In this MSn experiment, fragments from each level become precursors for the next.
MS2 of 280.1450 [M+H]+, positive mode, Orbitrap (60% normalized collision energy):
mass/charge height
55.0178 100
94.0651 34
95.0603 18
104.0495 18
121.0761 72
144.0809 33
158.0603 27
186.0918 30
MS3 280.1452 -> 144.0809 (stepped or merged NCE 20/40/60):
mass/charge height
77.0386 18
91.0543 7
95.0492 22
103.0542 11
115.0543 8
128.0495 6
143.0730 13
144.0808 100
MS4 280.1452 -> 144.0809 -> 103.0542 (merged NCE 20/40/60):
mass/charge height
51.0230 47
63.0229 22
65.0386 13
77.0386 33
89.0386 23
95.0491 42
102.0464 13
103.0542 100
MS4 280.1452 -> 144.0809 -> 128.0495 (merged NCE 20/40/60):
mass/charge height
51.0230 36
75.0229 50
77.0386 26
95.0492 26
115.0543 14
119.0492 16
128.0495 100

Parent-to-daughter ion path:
C17H18N3O+ -(C7H8N2O)-> C10H10N+ -(C2H3N)-> C8H7+
C17H18N3O+ -(C7H8N2O)-> C10H10N+ -(CH4)-> C9H6N+
formula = C17H17N3O
smiles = Cn1cc(C(=O)C2CCc3nc[nH]c3C2)c2ccccc21
name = Ramosetron
